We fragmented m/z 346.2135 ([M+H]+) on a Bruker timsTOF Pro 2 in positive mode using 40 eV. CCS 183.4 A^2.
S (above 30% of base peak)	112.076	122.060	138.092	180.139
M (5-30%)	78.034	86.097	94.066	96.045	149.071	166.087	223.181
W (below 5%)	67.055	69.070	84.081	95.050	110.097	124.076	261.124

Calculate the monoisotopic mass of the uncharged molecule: 345.2052. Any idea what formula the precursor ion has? C19H28N3O3+. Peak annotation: 180.139 C11H18NO+, 166.087 C9H12NO2+, 138.092 C8H12NO+, 122.060 C7H8NO+, 112.076 C6H10NO+. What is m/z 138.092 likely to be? C8H12NO+. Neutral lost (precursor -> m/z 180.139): C8H10N2O2. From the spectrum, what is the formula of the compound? C19H27N3O3. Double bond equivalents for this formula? 8. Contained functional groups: amide, pyridine, piperidine. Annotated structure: C1(NC(=O)C(C)Oc2cccnc2)CCC(C(=O)N2CCCCC2)C1.
